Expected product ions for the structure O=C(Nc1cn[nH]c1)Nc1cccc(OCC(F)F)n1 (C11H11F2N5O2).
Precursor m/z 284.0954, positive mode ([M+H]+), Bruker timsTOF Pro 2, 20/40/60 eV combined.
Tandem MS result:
175.0686 (999, C7H9F2N2O+), 110.0358 (555), 110.0484 (306), 284.0959 (281, C11H12F2N5O2+), 201.0479 (259, C8H7F2N2O2+), 93.0454 (247), 82.0530 (178, C4H6N2+), 84.0561 (151, C3H6N3+), 111.0445 (66), 119.0248 (56), 82.0404 (41, C3H4N3+), 91.0299 (38), 66.0343 (34, C4H4N+), 158.0424 (31, C7H6F2NO+), 181.0404 (21, C8H6FN2O2+), 94.0293 (20, C5H4NO+)
